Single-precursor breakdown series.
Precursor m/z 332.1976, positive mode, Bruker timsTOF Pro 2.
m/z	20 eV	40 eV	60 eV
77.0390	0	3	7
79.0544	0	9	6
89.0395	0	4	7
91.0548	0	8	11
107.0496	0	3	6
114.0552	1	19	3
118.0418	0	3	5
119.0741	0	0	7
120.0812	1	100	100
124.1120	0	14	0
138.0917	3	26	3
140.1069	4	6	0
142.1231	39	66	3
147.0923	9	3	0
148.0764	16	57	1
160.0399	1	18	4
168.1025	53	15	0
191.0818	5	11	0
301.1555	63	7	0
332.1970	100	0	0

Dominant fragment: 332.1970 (C18H26N3O3+) at low energy, 120.0812 (C8H10N+) at high energy.
1. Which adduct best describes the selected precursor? [M+H]+
2. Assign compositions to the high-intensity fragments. 301.1555 C17H21N2O3+, 191.0818 C10H11N2O2+, 168.1025 C9H14NO2+, 160.0399 C9H6NO2+, 148.0764 C9H10NO+, 142.1231 C8H16NO+, 138.0917 C8H12NO+, 124.1120 C8H14N+
3. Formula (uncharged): C18H25N3O3
4. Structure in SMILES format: C1CN(C(=O)NCc2ccc(C(=O)NC)cc2)CC12CCCOC2
